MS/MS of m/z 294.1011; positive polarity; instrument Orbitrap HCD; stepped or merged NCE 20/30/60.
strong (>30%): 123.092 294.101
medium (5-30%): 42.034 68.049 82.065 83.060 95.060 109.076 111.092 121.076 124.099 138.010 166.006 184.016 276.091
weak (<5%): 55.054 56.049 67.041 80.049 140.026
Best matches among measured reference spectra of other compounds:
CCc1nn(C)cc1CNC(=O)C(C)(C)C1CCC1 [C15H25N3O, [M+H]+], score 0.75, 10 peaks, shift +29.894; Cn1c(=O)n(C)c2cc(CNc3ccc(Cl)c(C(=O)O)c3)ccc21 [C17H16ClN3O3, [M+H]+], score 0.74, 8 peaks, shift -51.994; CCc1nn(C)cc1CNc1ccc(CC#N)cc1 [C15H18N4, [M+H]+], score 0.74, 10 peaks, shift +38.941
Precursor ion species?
[M+H]+
What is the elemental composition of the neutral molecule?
C14H16ClN3O2
Can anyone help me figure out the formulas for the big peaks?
276.091 C14H15ClN3O+; 184.016 C8H7ClNO2+; 123.092 C7H11N2+; 121.076 C7H9N2+; 111.092 C6H11N2+
Structure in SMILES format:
CCc1nn(C)cc1CNc1ccc(Cl)c(C(=O)O)c1
Best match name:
2-chloro-5-{[(3-ethyl-1-methyl-1H-pyrazol-4-yl)methyl]amino}benzoic acid
